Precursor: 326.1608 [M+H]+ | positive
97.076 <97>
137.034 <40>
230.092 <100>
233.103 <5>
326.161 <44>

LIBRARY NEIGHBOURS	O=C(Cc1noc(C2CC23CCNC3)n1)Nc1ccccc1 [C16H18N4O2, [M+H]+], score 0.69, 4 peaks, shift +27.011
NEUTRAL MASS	325.1539
CANDIDATE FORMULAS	C17H27NOS2 (+0.4 ppm), C17H19N5O2 (-1.1 ppm), C9H21ClFN9O (-2.0 ppm), C14H28FNO2S2 (-3.2 ppm), C11H25Cl2N7 (-4.1 ppm); 15 CHNOPSFCl formulas within 5 ppm
FORMULA	C17H19N5O2
FRAGMENTS	233.103 C11H13N4O2+, 230.092 C12H12N3O2+, 137.034 C6H5N2O2+, 97.076 C5H9N2+
SMILES	c1cccc(NC(=O)C2=C(C)NC(=O)NC2c2cn(C)nc2C)c1
NAME	4-(1,3-dimethyl-1H-pyrazol-4-yl)-6-methyl-2-oxo-N-phenyl-1,2,3,4-tetrahydro-5-pyrimidinecarboxamide
INSTRUMENT	Orbitrap ID-X
COLLISION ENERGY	20% (normalized)
